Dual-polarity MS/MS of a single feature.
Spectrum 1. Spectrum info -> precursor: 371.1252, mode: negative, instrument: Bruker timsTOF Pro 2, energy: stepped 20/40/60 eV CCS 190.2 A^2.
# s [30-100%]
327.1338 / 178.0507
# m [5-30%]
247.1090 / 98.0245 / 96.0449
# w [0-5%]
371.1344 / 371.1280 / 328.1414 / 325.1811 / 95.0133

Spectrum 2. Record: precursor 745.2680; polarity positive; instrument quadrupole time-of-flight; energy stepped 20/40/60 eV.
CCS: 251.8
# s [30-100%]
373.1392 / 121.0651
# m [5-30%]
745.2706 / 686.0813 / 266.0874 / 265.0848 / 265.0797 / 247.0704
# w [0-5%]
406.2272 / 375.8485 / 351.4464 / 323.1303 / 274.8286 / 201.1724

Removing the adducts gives 372.1325 from 371.1252 as [M-H]-, 372.1304 from 745.2680 as [2M+H]+.
Which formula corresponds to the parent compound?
C19H20N2O6
Label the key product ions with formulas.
from the [2M+H]+ precursor, 373.1392 C19H21N2O6+; 247.0704 C12H11N2O4+; 121.0651 C8H9O+
Canonical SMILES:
COc1ccc(CN2CC(C(=O)NCc3ccc(C(=O)O)o3)CC2=O)cc1
